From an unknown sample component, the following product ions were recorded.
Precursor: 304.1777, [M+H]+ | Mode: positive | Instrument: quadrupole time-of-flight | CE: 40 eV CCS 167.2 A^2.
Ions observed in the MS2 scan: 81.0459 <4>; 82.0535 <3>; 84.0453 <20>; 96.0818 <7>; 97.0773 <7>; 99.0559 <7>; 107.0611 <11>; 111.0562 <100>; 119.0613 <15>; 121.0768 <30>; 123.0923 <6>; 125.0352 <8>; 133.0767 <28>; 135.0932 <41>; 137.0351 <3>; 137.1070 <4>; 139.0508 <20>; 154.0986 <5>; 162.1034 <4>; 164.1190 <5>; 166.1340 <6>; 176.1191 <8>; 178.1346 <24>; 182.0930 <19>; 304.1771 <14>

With [M+H]+ as the ion type, we get M = 304.1777 - 1.0073 = 303.1704.
Candidates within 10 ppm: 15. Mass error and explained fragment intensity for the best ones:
C12H22FN5O3 -0.8 ppm, 85%
C13H26N3O3P -2.5 ppm, 84%
C15H21N5O2 +3.0 ppm, 99%
C12H25N5O2S -8.2 ppm, 84%
Of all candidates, C15H21N5O2 explains the product ions best (+3.0 ppm, RDBE 8).
Product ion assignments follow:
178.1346 C10H16N3+, loss of C5H6N2O2
135.0932 C8H11N2+, loss of C7H11N3O2
133.0767 C8H9N2+, loss of C7H13N3O2
121.0768 C7H9N2+, loss of C8H13N3O2
111.0562 C5H7N2O+, loss of C10H15N3O
Bond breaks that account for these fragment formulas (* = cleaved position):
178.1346 *CN(C)CC1CCc2nccn2C1
135.0932 *CC1CCc2nccn2C1
133.0767 *CC1CCc2nccn2C1
121.0768 *C1CCc2nccn2C1
Record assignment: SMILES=Cc1cc(NC(=O)CN(C)CC2CCc3nccn3C2)no1; formula=C15H21N5O2
